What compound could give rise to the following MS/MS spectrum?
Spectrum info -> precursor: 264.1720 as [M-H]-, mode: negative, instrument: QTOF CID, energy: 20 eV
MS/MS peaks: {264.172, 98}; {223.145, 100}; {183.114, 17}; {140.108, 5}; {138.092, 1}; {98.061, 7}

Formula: C14H23N3O2
Smiles: CCC(CC#N)NC(=O)C1(C(=O)N(C)C(C)C)CC1
